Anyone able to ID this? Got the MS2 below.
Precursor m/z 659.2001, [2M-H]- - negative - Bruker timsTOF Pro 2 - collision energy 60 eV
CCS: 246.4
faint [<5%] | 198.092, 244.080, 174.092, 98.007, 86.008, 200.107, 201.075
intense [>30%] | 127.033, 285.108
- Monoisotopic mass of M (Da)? 330.1038
- Which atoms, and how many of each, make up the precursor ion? C34H35N4O6S2-
- Which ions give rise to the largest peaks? 285.108 C16H17N2OS-; 174.092 C11H12NO-; 127.033 C5H7N2S-
- Note: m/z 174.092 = C11H12NO-
- Anyone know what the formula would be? C17H18N2O3S
- What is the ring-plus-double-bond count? 10
- Functional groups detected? carboxylic acid; amide; benzene ring; thiazole
- Suggested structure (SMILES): O=C(O)c1csc(CCNC(=O)C2CCCc3ccccc32)n1
- Putative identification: 2-{2-[(1,2,3,4-tetrahydronaphthalen-1-yl)formamido]ethyl}-1,3-thiazole-4-carboxylic acid
